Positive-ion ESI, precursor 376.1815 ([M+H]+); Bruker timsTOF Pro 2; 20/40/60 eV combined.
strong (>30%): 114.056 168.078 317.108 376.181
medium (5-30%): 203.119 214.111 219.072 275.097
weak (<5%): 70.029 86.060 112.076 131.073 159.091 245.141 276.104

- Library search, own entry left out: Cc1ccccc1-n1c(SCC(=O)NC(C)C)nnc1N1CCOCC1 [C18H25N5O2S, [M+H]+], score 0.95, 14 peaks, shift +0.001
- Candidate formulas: C16H19F2N9 (+2.9 ppm), C18H25N5O2S (+3.5 ppm), C17H30Cl2F3N (+9.3 ppm); 71 CHNOPSFCl formulas within 10 ppm
- Composition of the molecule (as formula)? C18H25N5O2S
- 2D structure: CCCNC(=O)CSc1nnc(N2CCOCC2)n1-c1ccccc1C
- Name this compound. 2-{[4-(2-methylphenyl)-5-(morpholin-4-yl)-4H-1,2,4-triazol-3-yl]sulfanyl}-N-propylacetamide
